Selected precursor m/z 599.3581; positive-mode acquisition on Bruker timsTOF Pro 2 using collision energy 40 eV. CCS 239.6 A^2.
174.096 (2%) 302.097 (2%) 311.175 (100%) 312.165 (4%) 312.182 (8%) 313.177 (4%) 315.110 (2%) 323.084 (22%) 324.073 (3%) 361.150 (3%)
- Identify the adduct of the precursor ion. [2M+Na]+
- Neutral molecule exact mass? 288.1838
- What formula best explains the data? C17H24N2O2
